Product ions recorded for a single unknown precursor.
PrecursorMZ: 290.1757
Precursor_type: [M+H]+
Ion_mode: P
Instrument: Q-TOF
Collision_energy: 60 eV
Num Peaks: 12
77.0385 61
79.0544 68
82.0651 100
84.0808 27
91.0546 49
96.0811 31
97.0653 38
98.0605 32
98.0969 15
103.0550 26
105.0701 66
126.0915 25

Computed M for [M+H]+: 290.1757 - 1.0073 = 289.1684
Mass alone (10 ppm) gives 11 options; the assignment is C17H23NO3, error +2.2 ppm, RDBE 7.
Working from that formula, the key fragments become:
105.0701 C8H9+, loss of C9H15NO3
91.0546 C7H7+, loss of C10H17NO3
82.0651 C5H8N+, loss of C12H16O3
79.0544 C6H7+, loss of C11H17NO3
77.0385 C6H5+, loss of C11H19NO3; phenyl
Proposed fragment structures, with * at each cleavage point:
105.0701 *c1cc(C)cc(C)c1
Here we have 2-(3,5-dimethylphenoxy)-1-{2-oxa-7-azaspiro[4.4]nonan-7-yl}ethan-1-one, C17H23NO3, whose SMILES is Cc1cc(C)cc(OCC(=O)N2CCC3(CCOC3)C2)c1.
